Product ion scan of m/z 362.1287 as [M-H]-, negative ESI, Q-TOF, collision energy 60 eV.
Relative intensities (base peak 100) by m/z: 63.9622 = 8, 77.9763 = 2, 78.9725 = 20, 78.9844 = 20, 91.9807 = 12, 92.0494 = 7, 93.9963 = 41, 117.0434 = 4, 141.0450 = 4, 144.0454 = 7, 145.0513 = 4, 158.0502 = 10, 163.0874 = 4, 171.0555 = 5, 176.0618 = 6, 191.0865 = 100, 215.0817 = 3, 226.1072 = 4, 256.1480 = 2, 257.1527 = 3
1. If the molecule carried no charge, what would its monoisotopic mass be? 363.1365
2. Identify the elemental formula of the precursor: C16H20N5O3S-
3. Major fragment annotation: 93.9963 CH4NO2S-; 78.9844 CH3O2S-; 78.9725 HNO2S-
4. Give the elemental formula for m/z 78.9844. CH3O2S-
5. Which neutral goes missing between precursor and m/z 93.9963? C15H16N4O
6. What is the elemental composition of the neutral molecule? C16H21N5O3S
7. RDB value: 9
8. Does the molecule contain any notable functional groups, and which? amide; sulfonamide; benzene ring; piperidine
9. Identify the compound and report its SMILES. O=C(c1cn(-c2ccccc2)nn1)N1CCCC(CNS(C)(=O)=O)C1
10. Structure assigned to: N-{[1-(1-phenyl-1H-1,2,3-triazole-4-carbonyl)piperidin-3-yl]methyl}methanesulfonamide
